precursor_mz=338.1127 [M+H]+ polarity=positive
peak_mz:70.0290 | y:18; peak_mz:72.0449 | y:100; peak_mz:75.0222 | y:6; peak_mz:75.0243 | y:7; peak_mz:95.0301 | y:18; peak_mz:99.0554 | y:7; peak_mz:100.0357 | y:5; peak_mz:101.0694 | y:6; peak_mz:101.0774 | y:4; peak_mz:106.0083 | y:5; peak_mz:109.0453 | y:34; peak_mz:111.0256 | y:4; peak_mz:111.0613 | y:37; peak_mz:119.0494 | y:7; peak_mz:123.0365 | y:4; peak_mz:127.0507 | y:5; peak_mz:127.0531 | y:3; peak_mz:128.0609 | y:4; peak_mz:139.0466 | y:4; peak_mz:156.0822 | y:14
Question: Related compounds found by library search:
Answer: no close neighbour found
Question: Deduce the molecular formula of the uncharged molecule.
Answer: C13H15F4N3O3
Question: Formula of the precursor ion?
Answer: C13H16F4N3O3+
Question: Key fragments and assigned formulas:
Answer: 109.0453 C7H6F+, 72.0449 C3H6NO+, 70.0290 C3H4NO+
Question: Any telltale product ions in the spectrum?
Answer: 109.0453 = fluorobenzyl
Question: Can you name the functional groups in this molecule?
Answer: amide, urea, benzene ring, trifluoromethyl, aryl fluoride
Question: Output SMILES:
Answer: O=C(CNC(=O)NCCOc1ccc(F)cc1)NCC(F)(F)F
Question: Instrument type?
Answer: Bruker timsTOF Pro 2
Question: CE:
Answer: 60 eV
Question: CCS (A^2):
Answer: 177.4
